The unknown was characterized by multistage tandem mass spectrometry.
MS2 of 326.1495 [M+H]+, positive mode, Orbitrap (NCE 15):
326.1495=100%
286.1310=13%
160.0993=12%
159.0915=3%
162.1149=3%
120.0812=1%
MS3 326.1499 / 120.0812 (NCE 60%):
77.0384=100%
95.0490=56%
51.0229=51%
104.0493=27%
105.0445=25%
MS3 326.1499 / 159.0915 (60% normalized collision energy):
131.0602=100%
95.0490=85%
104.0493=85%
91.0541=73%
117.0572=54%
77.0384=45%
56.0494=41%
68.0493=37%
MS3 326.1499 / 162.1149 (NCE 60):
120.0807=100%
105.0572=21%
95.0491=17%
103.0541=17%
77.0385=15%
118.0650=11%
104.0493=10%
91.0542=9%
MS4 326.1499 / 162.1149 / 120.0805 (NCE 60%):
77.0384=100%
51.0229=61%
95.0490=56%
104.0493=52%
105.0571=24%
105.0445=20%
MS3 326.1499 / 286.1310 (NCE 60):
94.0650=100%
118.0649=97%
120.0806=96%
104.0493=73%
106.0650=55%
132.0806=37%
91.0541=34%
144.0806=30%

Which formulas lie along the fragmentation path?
C18H20N3O3+, minus C10H10N2O3 gives C8H10N+
C18H20N3O3+, minus C8H9NO3 gives C10H11N2+
C18H20N3O3+, minus C8H6NO3 gives C10H14N2+, minus C2H4N gives C8H10N+
C18H20N3O3+, minus C2H2N gives C16H18N2O3+
Which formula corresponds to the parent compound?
C18H19N3O3
Deduced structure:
N#CCOc1coc(CN2CCN(c3ccccc3)CC2)cc1=O
